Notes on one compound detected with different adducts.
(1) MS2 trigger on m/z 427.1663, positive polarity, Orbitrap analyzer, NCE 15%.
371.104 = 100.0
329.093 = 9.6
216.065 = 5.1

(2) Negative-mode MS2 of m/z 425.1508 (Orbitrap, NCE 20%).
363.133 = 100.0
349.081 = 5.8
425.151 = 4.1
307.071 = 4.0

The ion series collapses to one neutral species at 426.1590 from 427.1663 as [M+H]+, 426.1581 from 425.1508 as [M-H]-.
FORMULA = C23H23FN2O5
FRAGMENTS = from the [M+H]+ precursor, 371.104 C19H16FN2O5+; 329.093 C17H14FN2O4+; 216.065 C12H10NO3+
NAME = CBP/p300-IN-1
SMILES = COc1ccc2c(c1)c(C(=O)Nc1cc(C(=O)OC(C)(C)C)ccc1F)cn2C(C)=O
